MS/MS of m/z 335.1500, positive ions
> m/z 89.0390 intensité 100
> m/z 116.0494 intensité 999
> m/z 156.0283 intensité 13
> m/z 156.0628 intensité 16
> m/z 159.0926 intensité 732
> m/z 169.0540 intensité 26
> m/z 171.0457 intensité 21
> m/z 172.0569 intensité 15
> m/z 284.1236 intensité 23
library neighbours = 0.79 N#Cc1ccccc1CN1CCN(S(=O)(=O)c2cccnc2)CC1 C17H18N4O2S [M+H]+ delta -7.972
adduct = [M+H]+
neutral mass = 334.1430
candidate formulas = C19H18N4O2 (-0.8 ppm), C13H23ClF4N2O (-2.3 ppm), C11H25ClF2N4OS (+6.5 ppm), C14H24FN2O4P (-9.1 ppm); 55 CHNOPSFCl formulas within 10 ppm
formula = C19H18N4O2
fragments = 159.0926 C10H11N2+, 116.0494 C8H6N+, 89.0390 C7H5+
smiles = c1ccc(-c2noc(CN(C)Cc3ccc(C#N)cc3)n2)c(OC)c1
instrument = Bruker timsTOF Pro 2
collision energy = stepped 20/40/60 eV
ccs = 168.6
